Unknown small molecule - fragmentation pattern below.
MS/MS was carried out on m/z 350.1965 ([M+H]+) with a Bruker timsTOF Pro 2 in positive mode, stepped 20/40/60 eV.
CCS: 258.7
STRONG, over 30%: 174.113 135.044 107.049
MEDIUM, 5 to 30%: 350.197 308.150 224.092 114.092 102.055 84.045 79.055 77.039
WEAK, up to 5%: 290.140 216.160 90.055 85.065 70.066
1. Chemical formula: C19H27NO5
2. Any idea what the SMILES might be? CC(C)Oc1ccccc1CC(=O)N(CCC(=O)O)C1CCOCC1
